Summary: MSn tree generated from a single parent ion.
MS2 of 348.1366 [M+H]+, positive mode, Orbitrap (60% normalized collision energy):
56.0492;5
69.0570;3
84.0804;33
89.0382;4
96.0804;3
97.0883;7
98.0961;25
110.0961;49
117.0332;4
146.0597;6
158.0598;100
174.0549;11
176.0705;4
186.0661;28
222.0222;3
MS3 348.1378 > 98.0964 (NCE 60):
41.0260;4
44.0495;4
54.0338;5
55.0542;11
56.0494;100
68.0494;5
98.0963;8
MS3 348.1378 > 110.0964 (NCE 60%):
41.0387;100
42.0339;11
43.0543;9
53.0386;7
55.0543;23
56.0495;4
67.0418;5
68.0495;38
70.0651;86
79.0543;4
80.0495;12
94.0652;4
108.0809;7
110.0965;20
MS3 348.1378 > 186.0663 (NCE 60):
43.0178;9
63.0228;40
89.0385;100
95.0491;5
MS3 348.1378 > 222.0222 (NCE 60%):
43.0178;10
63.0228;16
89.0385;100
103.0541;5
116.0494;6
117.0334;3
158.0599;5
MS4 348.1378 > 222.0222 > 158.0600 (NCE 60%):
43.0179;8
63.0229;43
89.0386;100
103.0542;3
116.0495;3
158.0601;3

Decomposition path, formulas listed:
C17H22N3O3S+ -(C11H10N2O3S)-> C6H12N+
C17H22N3O3S+ -(C10H10N2O3S)-> C7H12N+
C17H22N3O3S+ -(C7H14N2)-> C10H8NO3S+ -(O2S)-> C10H8NO+
{"formula": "C17H21N3O3S", "smiles": "Cc1nc(-c2ccc(S(=O)(=O)N3CC(N4CCCC4)C3)cc2)co1"}
